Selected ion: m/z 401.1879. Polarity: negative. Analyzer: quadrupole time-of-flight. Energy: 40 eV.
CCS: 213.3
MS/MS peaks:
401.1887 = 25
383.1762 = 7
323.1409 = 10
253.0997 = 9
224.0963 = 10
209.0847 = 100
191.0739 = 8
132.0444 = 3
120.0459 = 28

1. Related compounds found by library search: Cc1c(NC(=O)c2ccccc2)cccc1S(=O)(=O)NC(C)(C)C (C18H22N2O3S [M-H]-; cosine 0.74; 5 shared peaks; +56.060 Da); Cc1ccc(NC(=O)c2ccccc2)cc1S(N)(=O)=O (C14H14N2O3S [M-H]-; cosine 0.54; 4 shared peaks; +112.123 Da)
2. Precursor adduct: [M-H]-
3. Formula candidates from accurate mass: C18H31F4O3P (+1.2 ppm), C25H26N2O3 (+2.1 ppm), C13H30N4O10 (-2.5 ppm), C19H34ClF3OS (-4.8 ppm), C20H35ClN2S2 (+5.4 ppm); 100 CHNOPSFCl formulas within 10 ppm
4. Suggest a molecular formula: C25H26N2O3
5. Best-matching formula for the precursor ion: C25H25N2O3-
6. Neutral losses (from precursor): H2O (water) to 383.1762, C6H6 (benzene) to 323.1409
7. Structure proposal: Cc1ccc(C(=O)NCc2ccc(OC(C)C)cc2)cc1NC(=O)c1ccccc1
8. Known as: 3-benzamido-4-methyl-N-{[4-(propan-2-yloxy)phenyl]methyl}benzamide
